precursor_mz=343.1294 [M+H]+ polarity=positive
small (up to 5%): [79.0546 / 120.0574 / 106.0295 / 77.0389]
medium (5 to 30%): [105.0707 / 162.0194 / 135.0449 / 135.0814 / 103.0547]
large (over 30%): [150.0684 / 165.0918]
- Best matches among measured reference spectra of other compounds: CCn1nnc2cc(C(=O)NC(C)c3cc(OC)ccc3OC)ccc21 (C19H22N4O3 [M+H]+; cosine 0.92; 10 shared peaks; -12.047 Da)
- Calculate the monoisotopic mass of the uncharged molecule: 342.1216
- Candidate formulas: C18H18N2O5 (+1.6 ppm), C15H25ClF2O2S (-3.1 ppm), C21H20F2S (-9.5 ppm); 76 CHNOPSFCl formulas within 10 ppm
- What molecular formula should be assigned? C18H18N2O5
- Ring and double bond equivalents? 11
- Propose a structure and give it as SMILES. COc1ccc(OC)c(C(C)NC(=O)c2ncoc2-c2ccco2)c1
- Name: N-[1-(2,5-dimethoxyphenyl)ethyl]-5-(furan-2-yl)-1,3-oxazole-4-carboxamide
- Which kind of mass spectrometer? Bruker timsTOF Pro 2
- Collision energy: 40 eV
- CCS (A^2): 179.0
